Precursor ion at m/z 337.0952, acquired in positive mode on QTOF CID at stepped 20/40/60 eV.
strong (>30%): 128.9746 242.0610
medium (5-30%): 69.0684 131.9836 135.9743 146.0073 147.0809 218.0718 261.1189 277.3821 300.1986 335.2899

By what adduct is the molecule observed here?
[M+H]+
Possible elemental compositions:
C16H17ClN2O4 (+0.7 ppm), C10H20F3N2O3PS (-1.5 ppm), C12H15F3N4O2S (+3.4 ppm), C15H22Cl2O4 (-4.7 ppm); 93 CHNOPSFCl formulas within 10 ppm
Elemental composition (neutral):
C16H17ClN2O4
Structure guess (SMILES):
COC1CC(COc2cccnc2)N(C(=O)c2ccoc2Cl)C1
